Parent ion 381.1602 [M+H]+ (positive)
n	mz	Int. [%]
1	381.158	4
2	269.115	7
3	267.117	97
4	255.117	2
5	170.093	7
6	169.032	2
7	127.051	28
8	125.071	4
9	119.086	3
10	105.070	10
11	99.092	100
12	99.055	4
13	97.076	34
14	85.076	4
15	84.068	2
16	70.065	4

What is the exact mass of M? 380.1518
Candidate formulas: C14H25FN4O5S (-0.1 ppm), C17H24N4O4S (+2.9 ppm), C9H20F4N8O4 (-3.8 ppm), C22H24N2O2S (-7.7 ppm); 106 CHNOPSFCl formulas within 10 ppm
Suggest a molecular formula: C17H24N4O4S
Can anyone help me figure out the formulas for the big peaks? 267.117 C13H19N2O2S+; 170.093 C7H12N3O2+; 127.051 C5H7N2O2+; 125.071 C6H9N2O+; 105.070 C8H9+; 99.092 C5H11N2+; 97.076 C5H9N2+; 70.065 C4H8N+
Groups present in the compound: amide, imide, tertiary amine, sulfonamide, urea, benzene ring, piperazine
Tentative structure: c1(C)cc(C)ccc1S(=O)(=O)N1CCN(CC(=O)N2CCNC2=O)CC1
Instrument: Bruker timsTOF Pro 2
Energy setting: 40 eV
Collision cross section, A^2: 193.0
